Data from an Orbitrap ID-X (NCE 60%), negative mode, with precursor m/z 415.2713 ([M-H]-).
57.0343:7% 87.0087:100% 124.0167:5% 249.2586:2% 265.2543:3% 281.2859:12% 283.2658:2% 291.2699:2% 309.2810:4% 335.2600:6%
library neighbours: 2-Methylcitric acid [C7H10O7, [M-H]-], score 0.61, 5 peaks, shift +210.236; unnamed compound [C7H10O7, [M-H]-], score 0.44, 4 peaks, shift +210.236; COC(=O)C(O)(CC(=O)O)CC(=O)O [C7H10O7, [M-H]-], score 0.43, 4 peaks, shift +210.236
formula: C22H40O7
np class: Fatty acids / Fatty Acids and Conjugates / Dicarboxylic acids
smiles: CCCCCCCCCCCCCCCCC(C(=O)O)C(O)(CC(=O)O)C(=O)O
name: Agaric acid
reported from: Ischnoderma benzoinum
